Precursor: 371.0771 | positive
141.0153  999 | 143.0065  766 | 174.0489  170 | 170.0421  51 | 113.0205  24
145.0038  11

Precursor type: [M+H]+
Predicted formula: C17H14ClF3N2O2
Ion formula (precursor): C17H15ClF3N2O2+
Proposed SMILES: CN(Cc1c(F)cccc1Cl)C(=O)CNC(=O)c1ccc(F)cc1F
Which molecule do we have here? N-[(2-chloro-6-fluorophenyl)methyl]-2-[(2,4-difluorophenyl)formamido]-N-methylacetamide
MS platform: Bruker timsTOF Pro 2
Which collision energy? 40 eV
Collision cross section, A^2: 177.3
